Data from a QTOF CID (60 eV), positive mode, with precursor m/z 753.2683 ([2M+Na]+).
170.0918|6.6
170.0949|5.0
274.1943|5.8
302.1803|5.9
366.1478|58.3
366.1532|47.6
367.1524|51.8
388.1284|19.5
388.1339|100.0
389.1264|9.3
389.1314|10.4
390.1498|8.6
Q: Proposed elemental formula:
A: C17H23N3O4S
Q: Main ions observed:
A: 170.0918 C7H12N3O2+
Q: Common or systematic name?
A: 8-(2-tert-butylbenzenesulfonyl)-octahydro-1H-[1,4]diazino[1,2-a]pyrazine-3,4-dione
Q: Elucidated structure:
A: C1(=O)NCC2CN(S(=O)(=O)c3ccccc3C(C)(C)C)CCN2C1=O
